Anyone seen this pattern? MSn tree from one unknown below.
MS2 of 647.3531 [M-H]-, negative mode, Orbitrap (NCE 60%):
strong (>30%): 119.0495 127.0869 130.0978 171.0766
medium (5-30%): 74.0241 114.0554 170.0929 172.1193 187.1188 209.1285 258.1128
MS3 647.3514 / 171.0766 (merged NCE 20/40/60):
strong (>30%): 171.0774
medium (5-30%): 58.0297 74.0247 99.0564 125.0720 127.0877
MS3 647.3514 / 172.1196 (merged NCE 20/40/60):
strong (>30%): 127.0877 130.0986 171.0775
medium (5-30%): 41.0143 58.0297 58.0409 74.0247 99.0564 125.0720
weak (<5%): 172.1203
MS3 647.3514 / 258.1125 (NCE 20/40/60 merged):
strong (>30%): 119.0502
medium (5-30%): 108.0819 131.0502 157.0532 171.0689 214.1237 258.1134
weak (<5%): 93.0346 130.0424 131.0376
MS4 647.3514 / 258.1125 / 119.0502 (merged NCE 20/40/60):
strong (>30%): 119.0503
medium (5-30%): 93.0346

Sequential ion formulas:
C30H47N8O8-, minus C23H36N6O5 gives C7H11N2O3-
C30H47N8O8-, minus C24H33N3O7 gives C6H14N5O-
C30H47N8O8-, minus C15H31N7O5 gives C15H16NO3-, minus C7H9NO2 gives C8H7O-
formula: C30H48N8O8
class: Organic Polymers > Polypeptides
smiles: CC(C)CC(NC(=O)C(Cc1ccc(O)cc1)NC(=O)C(N)CCCN=C(N)N)C(=O)N1CCCC1C(=O)NC(C(=O)O)C(C)O
name: proctolin
